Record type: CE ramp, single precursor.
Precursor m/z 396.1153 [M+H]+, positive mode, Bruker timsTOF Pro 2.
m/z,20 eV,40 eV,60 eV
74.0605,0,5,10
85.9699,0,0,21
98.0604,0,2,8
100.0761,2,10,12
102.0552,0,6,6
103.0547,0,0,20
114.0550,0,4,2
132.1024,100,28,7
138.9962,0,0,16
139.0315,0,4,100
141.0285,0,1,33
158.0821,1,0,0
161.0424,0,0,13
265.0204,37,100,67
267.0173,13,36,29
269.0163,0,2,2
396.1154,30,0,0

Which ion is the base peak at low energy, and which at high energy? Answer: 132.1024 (C6H14NO2+) and 139.0315 (C8H8Cl+), respectively.
Q: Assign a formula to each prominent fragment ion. 265.0204 C12H10ClN2OS+; 139.0315 C8H8Cl+; 138.9962 C5H3N2OS+; 132.1024 C6H14NO2+; 103.0547 C8H7+; 100.0761 C5H10NO+. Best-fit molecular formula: C18H22ClN3O3S. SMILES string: COCC1CN(C(=O)Nc2ncc(Cc3ccc(C)c(Cl)c3)s2)CCO1.
